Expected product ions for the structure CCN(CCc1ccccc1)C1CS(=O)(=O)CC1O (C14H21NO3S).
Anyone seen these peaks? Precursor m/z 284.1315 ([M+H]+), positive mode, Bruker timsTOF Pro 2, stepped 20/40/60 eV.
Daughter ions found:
strong (>30%): 284.1321 105.0705
medium (5-30%): 103.0547 79.0548 77.0391
CCS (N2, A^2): 162.7
